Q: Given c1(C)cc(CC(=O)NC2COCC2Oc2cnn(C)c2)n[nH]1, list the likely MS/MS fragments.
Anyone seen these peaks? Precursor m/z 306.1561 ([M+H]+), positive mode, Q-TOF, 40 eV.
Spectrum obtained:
95.061 100 C5H7N2+
97.040 2 C4H5N2O+
99.056 16 C4H7N2O+
111.056 5 C5H7N2O+
122.072 3 C6H8N3+
123.056 23 C6H7N2O+
125.072 2 C6H9N2O+
137.072 3 C7H9N2O+
167.082 4 C8H11N2O2+
184.110 10 C8H14N3O2+
192.114 3 C10H14N3O+
